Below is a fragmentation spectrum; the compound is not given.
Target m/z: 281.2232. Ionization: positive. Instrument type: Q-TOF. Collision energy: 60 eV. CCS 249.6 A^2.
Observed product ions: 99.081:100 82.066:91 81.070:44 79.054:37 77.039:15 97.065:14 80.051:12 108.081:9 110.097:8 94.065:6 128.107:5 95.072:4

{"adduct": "[M+H]+", "precursor_ion": "C16H29N2O2+", "formula": "C16H28N2O2", "groups": "urea", "smiles": "CN(CC1CCOCC1)C(=O)NCC(C1CC1)C1CC1"}
